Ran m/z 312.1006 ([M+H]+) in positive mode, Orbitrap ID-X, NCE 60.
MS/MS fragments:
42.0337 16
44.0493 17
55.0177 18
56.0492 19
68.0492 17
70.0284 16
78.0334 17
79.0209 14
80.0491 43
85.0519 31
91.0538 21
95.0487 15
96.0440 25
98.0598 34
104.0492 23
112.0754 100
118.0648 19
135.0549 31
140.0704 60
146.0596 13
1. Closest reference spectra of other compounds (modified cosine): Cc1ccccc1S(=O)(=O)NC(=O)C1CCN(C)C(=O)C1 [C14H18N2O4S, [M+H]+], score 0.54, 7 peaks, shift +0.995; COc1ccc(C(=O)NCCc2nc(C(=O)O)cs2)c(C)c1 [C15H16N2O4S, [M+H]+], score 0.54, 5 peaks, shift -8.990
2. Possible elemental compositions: C11H19F2N3OS2 (-1.4 ppm), C13H17N3O4S (-2.1 ppm), C9H10F5N7 (+4.9 ppm); 24 CHNOPSFCl formulas within 5 ppm
3. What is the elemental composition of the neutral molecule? C13H17N3O4S
4. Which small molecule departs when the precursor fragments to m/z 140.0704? C6H8N2O2S
5. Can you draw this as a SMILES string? CNS(=O)(=O)c1ccc(C(=O)N2CCOCC23CC3)cn1
